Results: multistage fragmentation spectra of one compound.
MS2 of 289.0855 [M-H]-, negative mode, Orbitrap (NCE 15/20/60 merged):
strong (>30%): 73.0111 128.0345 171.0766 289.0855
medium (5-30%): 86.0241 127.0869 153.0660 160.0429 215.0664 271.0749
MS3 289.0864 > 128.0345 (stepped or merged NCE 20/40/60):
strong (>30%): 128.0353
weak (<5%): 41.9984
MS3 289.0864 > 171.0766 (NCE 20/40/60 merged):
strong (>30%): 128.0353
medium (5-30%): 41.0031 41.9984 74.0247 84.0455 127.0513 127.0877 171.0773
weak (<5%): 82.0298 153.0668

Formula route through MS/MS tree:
C11H17N2O5S- -(C6H11NO2S)-> C5H6NO3-
C11H17N2O5S- -(C4H6O2S)-> C7H11N2O3-
1. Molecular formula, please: C11H18N2O5S
2. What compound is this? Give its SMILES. C=CCSCC(NC(=O)CCC(N)C(=O)O)C(=O)O
3. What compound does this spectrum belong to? gamma-Glutamyl-S-allylcysteine
4. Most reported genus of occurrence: Allium
